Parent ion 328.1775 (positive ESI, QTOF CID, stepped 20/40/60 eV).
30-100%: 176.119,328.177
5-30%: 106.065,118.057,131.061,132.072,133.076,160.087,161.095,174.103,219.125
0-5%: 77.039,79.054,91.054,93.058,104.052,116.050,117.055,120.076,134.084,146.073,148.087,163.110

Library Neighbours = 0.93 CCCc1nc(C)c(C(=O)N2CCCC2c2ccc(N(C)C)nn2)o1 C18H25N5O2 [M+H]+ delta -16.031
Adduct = [M+H]+
Candidate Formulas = C17H21N5O2 (+2.1 ppm), C16H26ClN3O2 (-3.5 ppm), C12H21F4N5O (+6.1 ppm); 30 CHNOPSFCl formulas within 10 ppm
Formula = C17H21N5O2
Precursor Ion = C17H22N5O2+
Fragments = 219.125 C11H15N4O+; 176.119 C10H14N3+; 174.103 C10H12N3+; 160.087 C9H10N3+; 146.073 C8H8N3+; 134.084 C8H10N2+; 133.076 C8H9N2+; 131.061 C8H7N2+
Smiles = CN(C)c1ccc(C2CCCN2C(=O)c2ocnc2C2CC2)nn1
